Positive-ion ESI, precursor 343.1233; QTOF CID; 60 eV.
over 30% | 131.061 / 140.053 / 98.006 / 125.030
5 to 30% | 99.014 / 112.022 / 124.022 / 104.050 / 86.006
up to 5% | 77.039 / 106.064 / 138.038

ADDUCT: [M+H]+
NEUTRAL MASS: 342.1150
PRECURSOR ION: C17H19N4O2S+
FRAGMENTS: 140.053 C7H10NS+; 131.061 C8H7N2+; 125.030 C6H7NS+
DIAGNOSTIC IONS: 77.039 = phenyl
FORMULA: C17H18N4O2S
RDBE: 11
GROUPS: amide, benzene ring, thiazole
SMILES: CCC(C)(NC(=O)Cn1c(=O)cnc2ccccc21)c1nccs1
